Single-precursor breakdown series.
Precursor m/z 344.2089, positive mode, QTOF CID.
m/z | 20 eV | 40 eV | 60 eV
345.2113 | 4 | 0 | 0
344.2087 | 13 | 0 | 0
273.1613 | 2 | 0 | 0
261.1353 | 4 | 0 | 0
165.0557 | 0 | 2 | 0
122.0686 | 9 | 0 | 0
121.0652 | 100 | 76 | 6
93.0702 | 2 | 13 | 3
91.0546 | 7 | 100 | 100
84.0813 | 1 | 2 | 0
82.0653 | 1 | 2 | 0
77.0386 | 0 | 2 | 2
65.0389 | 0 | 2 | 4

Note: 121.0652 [C8H9O+] is the top peak at low CE, replaced by 91.0546 [C7H7+] once the energy is high.
Note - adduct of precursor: [M+H]+. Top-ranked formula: C18H25N5O2. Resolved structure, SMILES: COc1ccccc1CN(C)C(=O)c1nnn(C2CCNCC2)c1C. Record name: N-[(2-methoxyphenyl)methyl]-N,5-dimethyl-1-(piperidin-4-yl)-1H-1,2,3-triazole-4-carboxamide.
